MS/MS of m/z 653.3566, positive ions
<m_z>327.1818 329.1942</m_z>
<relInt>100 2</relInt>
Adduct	[2M+H]+
Neutral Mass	326.1743
Formula	C18H22N4O2
Fragments	327.1818 C18H23N4O2+
Instrument	Bruker timsTOF Pro 2
Collision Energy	40 eV
Ccs	268.8
